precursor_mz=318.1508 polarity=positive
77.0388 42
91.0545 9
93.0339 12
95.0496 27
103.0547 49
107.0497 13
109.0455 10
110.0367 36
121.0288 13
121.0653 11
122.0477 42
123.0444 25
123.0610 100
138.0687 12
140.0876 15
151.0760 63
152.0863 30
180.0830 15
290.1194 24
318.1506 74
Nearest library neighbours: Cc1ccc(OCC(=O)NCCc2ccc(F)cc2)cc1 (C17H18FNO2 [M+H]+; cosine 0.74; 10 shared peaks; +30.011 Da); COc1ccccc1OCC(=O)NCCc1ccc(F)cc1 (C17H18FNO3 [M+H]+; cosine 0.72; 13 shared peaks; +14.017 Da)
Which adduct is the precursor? [M+H]+
Candidate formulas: C18H20FNO3 (+2.5 ppm), C18H23NO2S (-4.5 ppm), C10H24FN3O5S (+4.6 ppm), C12H21FN5O2P (+5.8 ppm); 37 CHNOPSFCl formulas within 10 ppm
Anyone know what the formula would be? C18H20FNO3
Can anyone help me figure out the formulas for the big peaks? 152.0863 C9H11FN+; 123.0610 C8H8F+; 110.0367 C6H6O2+; 103.0547 C8H7+; 77.0388 C6H5+
Class-specific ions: 77.0388 = phenyl
Elucidated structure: CCOc1ccccc1OCC(=O)NCCc1ccc(F)cc1
MS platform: Bruker timsTOF Pro 2
CE: 20/40/60 eV combined
CCS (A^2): 173.1
